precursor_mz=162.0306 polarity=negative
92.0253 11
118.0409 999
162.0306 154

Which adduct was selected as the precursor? [M-H]-
Anyone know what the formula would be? C7H5N3O2
In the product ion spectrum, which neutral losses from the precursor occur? CO2 (carbon dioxide) to 118.0409
Anyone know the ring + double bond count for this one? 7
Structure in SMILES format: n1cc(C(=O)O)cn2ccnc12
What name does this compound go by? IMIDAZO[1,2-A]PYRIMIDINE-6-CARBOXYLIC ACID
Instrument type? Orbitrap ID-X
CE: NCE 15%
